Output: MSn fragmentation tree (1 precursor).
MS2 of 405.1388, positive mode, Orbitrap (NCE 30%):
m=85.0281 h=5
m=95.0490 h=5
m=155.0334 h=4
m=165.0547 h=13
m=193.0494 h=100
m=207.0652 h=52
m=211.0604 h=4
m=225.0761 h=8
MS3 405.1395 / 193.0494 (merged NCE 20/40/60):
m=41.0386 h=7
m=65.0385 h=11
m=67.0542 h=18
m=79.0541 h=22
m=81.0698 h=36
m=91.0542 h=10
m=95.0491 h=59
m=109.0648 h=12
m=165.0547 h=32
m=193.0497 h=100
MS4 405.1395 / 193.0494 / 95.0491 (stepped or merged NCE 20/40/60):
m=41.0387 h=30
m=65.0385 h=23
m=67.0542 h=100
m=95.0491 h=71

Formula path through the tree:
C17H25O11+, minus C7H16O7 gives C10H9O4+, minus C4H2O3 gives C6H7O+
Question: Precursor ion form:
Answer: [M+H]+
Question: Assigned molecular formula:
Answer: C17H24O11
Question: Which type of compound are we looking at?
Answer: Lipids and lipid-like molecules > Prenol lipids > Terpene glycosides
Question: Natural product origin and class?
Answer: Terpenoids; Monoterpenoids; Iridoids monoterpenoids
Question: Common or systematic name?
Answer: Hastatoside
Question: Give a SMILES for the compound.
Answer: C1(O)C(CO)OC(OC2OC=C(C(=O)OC)C3(O)C(=O)CC(C)C23)C(O)C1O
Question: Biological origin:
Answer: Verbena officinalis, Penstemon secundiflorus and others
